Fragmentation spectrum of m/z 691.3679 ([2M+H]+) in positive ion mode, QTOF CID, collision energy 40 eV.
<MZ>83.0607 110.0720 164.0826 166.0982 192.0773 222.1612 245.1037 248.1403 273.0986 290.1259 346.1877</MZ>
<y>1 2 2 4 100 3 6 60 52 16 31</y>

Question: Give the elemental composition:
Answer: C17H23N5O3
Question: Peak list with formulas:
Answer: 346.1877 C17H24N5O3+; 290.1259 C13H16N5O3+; 273.0986 C13H13N4O3+; 248.1403 C13H18N3O2+; 245.1037 C12H13N4O2+; 222.1612 C12H20N3O+; 192.0773 C9H10N3O2+; 166.0982 C8H12N3O+
Question: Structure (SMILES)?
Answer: Cn1cc(C2C(C(=O)NCc3ccno3)CC(=O)N2C(C)(C)C)cn1
